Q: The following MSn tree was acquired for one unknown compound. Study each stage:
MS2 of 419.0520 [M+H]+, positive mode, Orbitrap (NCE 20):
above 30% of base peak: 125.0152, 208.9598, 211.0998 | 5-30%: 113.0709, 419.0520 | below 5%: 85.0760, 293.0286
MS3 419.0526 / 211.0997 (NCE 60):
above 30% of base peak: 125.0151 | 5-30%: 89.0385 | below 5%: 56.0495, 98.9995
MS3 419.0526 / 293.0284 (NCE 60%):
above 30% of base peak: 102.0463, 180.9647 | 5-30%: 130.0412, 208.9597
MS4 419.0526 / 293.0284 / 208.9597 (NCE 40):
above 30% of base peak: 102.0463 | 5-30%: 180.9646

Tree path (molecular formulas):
C20H21BrClN2O+, minus C9H5BrO gives C11H16ClN2+
C20H21BrClN2O+, minus C7H7Cl gives C13H14BrN2O+, minus C4H8N2 gives C9H6BrO+
formula	C20H20BrClN2O
smiles	O=C(C=Cc1ccc(Br)cc1)N1CCN(Cc2ccc(Cl)cc2)CC1
